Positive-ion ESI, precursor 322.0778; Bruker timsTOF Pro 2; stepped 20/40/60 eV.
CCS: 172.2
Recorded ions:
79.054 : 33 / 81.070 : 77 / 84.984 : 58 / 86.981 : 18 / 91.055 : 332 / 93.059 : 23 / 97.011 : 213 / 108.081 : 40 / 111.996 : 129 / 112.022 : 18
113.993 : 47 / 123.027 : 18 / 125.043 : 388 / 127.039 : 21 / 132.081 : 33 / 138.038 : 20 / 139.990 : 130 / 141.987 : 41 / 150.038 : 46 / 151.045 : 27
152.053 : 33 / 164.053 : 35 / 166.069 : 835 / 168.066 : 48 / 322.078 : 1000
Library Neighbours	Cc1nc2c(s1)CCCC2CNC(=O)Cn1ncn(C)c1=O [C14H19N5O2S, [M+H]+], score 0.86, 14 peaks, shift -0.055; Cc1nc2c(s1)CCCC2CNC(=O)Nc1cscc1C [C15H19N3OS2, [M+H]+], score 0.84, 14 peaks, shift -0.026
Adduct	[M+H]+
Formula	C15H16ClN3OS
Smiles	Cc1nc2c(s1)CCCC2CNC(=O)c1ccncc1Cl
